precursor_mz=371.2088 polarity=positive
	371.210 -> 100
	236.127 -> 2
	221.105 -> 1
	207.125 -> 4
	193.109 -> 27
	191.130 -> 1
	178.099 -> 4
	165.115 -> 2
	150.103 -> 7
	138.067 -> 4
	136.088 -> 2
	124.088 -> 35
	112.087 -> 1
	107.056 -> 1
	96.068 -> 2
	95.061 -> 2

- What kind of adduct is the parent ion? [M+H]+
- Enter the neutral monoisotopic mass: 370.2005
- Which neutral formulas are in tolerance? C11H28FN8O3P (+2.5 ppm), C20H26N4O3 (+2.8 ppm), C18H28F2N4S (+3.4 ppm), C12H31ClN8OS (-4.0 ppm), C20H34O2S2 (+4.1 ppm); 53 CHNOPSFCl formulas within 10 ppm
- Formula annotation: C20H26N4O3
- Which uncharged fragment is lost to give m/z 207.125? C10H12O2
- Annotated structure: Cc1cc(N2CCC(NC(=O)COc3cccc(C(C)C)c3)C2=O)n(C)n1
- Instrument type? Bruker timsTOF Pro 2
- Which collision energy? 20/40/60 eV combined
- CCS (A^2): 203.0
